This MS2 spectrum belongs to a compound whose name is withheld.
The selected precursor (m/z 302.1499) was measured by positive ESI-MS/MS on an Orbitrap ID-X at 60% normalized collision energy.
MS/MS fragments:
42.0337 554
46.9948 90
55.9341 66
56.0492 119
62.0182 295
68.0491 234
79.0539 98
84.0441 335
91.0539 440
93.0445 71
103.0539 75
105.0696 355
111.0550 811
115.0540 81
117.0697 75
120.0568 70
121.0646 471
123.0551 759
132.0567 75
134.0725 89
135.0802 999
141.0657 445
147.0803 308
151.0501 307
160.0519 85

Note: [M+H]+ assumed; M = 302.1499 - 1.0073 = 301.1426 Da.
Of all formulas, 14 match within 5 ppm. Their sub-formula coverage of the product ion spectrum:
C16H19N3O3 -0.1 ppm, 94%
C9H19N9OS -2.3 ppm, 83%
C11H20ClN7O +2.8 ppm, 87%
C10H20N7O2P +3.4 ppm, 94%
C13H20FN3O4 -3.9 ppm, 92%
Fragment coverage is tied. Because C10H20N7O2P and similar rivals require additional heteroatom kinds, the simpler C16H19N3O3 is chosen (-0.1 ppm; RDBE 9).
Subformula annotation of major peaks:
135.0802 C9H11O+, loss of C7H9N3O2
123.0551 C6H7N2O+, loss of C10H13NO2
121.0646 C8H9O+, loss of C8H11N3O2; methoxybenzyl
111.0550 C5H7N2O+, loss of C11H13NO2
42.0337 C2H4N+, loss of C14H16N2O3
Give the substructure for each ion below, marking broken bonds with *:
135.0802 *CCc1ccc(OC)cc1
123.0551 *Cn1cncc(C)c1=O
121.0646 *Cc1ccc(OC)cc1
111.0550 *n1cncc(C)c1=O
Match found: C16H19N3O3 / COc1ccc(CCNC(=O)Cn2cncc(C)c2=O)cc1
